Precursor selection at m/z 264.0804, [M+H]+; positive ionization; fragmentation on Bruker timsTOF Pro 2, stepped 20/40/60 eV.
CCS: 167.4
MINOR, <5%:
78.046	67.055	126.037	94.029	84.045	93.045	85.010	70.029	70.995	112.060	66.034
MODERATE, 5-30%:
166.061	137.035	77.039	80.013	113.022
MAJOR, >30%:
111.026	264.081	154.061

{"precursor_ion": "C12H14N3O2S+", "fragments": "166.061 C7H8N3O2+; 154.061 C6H8N3O2+; 137.035 C6H5N2O2+; 126.037 C6H8NS+; 111.026 C6H7S+; 80.013 C4H2NO+", "formula": "C12H13N3O2S", "rdbe": "8", "groups": "amide; thiophene", "smiles": "Cc1ccsc1CNC(=O)c1ccc(=O)n(C)n1", "name": "1-methyl-N-[(3-methylthiophen-2-yl)methyl]-6-oxo-1,6-dihydropyridazine-3-carboxamide"}
